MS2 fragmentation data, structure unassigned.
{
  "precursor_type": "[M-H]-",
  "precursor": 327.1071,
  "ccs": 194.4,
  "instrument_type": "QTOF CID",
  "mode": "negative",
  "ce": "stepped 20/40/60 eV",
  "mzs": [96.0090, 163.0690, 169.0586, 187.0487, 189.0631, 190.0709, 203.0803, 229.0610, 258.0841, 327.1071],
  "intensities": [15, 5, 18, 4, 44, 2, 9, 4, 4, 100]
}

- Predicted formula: C14H15F3N4O2
- Molecular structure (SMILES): o1nccc1CNC(=O)Cn1nc(C(F)(F)F)c2c1CCCC2
